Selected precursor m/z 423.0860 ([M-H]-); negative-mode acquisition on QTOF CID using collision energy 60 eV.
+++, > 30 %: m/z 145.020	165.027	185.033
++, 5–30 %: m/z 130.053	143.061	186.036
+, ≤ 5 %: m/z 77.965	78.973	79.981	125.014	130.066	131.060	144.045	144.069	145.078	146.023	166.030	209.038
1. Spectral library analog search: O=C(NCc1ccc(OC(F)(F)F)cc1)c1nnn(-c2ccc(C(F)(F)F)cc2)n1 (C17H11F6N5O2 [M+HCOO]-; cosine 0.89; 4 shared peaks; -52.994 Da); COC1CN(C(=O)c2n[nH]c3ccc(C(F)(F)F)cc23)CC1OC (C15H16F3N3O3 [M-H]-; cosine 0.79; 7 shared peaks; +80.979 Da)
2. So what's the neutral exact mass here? 424.0929
3. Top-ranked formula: C17H15F3N6O2S
4. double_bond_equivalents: 12
5. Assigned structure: NS(=O)(=O)c1ccc2c(c1)CCN2Cc1nnnn1-c1ccc(C(F)(F)F)cc1
